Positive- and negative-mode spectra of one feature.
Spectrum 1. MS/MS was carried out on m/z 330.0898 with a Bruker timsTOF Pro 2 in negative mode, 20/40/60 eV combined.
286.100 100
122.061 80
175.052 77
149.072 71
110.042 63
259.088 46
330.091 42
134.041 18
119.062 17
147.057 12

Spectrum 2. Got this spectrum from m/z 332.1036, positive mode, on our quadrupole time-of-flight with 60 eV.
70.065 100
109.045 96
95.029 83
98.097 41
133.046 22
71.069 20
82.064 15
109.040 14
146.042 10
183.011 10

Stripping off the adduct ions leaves 331.0971 from 330.0898 as [M-H]-, 331.0963 from 332.1036 as [M+H]+.
Formula:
C16H14FN3O4
Q: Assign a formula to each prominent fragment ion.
from the [M+H]+ precursor, 109.045 C7H6F+, 95.029 C6H4F+, 82.064 C5H8N+, 70.065 C4H8N+
Deduced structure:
O=C(O)C1CCCN1C(=O)c1ccc(=O)n(-c2ccc(F)cc2)n1
